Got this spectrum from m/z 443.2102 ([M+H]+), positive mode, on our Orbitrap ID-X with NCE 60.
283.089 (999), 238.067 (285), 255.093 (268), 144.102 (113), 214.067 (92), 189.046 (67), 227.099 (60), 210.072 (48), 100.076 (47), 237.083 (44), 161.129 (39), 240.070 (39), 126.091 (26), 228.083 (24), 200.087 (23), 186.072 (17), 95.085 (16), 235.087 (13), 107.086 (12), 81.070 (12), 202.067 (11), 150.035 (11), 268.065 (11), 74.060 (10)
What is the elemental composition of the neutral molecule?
C23H27FN4O4
Substructure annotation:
amide; lactam; alcohol; tertiary amine; benzene ring; morpholine; aryl fluoride
Structural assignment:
Cc1[nH]c(C=C2C(=O)Nc3ccc(F)cc32)c(C)c1C(=O)NCC(O)CN1CCOCC1
